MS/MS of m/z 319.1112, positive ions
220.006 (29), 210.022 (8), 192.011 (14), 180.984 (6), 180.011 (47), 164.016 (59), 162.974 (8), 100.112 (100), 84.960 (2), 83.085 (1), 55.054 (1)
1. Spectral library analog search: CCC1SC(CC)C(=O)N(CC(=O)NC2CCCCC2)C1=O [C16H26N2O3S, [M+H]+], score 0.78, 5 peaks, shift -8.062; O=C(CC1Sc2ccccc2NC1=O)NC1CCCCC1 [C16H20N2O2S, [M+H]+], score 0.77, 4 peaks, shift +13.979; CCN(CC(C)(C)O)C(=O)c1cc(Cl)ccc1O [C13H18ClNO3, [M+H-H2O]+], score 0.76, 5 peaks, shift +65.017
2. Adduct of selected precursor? [M+H]+
3. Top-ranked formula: C16H18N2O3S
4. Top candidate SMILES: CC1CCCCN1C(=O)Cn1c(=O)sc2ccccc2c1=O
5. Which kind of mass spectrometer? Orbitrap ID-X
6. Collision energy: NCE 30
